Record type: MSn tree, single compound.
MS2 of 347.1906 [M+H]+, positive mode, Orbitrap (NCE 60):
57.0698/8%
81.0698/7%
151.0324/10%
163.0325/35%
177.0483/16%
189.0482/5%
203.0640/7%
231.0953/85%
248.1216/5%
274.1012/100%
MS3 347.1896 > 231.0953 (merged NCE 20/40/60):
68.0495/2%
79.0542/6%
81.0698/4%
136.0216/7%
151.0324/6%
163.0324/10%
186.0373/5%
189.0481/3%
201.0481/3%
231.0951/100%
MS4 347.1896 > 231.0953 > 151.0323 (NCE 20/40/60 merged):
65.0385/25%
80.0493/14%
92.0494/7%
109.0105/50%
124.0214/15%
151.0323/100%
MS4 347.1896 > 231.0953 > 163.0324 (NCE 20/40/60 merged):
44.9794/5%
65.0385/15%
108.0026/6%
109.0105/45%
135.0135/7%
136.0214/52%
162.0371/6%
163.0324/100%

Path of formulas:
C18H27N4OS+ -(C5H12N2O)-> C13H15N2S+ -(C6H8)-> C7H7N2S+
C18H27N4OS+ -(C5H12N2O)-> C13H15N2S+ -(C5H8)-> C8H7N2S+
FORMULA	C18H26N4OS
SMILES	CC(C)(C)NC(=O)NCC1CCN(c2nc3ccccc3s2)CC1
